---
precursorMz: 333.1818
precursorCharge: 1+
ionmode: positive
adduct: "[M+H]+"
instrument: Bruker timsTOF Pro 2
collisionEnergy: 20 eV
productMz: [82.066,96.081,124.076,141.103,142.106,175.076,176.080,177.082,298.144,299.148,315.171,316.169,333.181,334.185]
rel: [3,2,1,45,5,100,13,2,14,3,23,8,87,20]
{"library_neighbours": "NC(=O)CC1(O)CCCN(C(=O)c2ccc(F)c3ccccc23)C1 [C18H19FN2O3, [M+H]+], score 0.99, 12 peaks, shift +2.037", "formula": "C18H24N2O4", "rdbe": "8", "smiles": "CC1(C)COc2c(C(=O)N3CCCC(O)(CC(N)=O)C3)cccc21"}
